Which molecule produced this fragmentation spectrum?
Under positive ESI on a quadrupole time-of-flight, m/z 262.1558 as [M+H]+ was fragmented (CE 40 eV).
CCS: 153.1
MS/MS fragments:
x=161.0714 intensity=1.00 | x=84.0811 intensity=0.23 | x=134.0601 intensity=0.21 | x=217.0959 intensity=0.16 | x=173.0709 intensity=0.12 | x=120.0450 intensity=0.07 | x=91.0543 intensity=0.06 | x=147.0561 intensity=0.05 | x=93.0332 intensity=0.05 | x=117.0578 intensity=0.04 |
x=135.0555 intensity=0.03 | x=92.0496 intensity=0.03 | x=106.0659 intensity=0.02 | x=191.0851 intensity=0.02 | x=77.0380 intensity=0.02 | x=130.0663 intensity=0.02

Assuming [M+H]+, subtracting the adduct gives 262.1558 - 1.0073 = 261.1485 Da for the neutral.
Note: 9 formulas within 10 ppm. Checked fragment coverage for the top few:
C7H19N9S +0.4 ppm, 20%
C14H19N3O2 +3.1 ppm, 99%
C12H24NO3P -3.3 ppm, 61%
C9H20ClN7 +6.3 ppm, 73%
C7H16FN9O +9.0 ppm, 94%
best_formula=C14H19N3O2 ppm_error=+3.1 rdbe=7
Explaining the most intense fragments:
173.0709 C10H9N2O+, loss of C4H11NO
161.0714 C9H9N2O+, loss of C5H11NO
147.0561 C8H7N2O+, loss of C6H13NO
120.0450 C7H6NO+, loss of C7H14N2O
84.0811 C5H10N+, loss of C9H10N2O2
For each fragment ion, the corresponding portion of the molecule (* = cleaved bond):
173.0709 *CCN(C*)c1nc2ccccc2o1
120.0450 *c1nc2ccccc2o1
84.0811 *CC(*)CN(C)C
Assigned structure CN(C)CC1CN(c2nc3ccccc3o2)CCO1; molecular formula C14H19N3O2.
